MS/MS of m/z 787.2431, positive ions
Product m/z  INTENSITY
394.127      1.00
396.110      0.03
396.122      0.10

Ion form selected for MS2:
[2M+H]+
Predicted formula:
C18H23N3O3S2
Proposed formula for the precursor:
C36H47N6O6S4+
Degrees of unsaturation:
9
Instrument:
Bruker timsTOF Pro 2
Energy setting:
20 eV
Collision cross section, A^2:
257.8
